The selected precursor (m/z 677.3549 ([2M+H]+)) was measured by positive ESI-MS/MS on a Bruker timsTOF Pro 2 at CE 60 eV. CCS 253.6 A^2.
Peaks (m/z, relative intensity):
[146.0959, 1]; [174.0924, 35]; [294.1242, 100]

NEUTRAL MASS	338.1743
FORMULA	C19H22N4O2
SMILES	CCNC(=O)c1ccc(NCc2cccc(N3CCCC3=O)c2)nc1
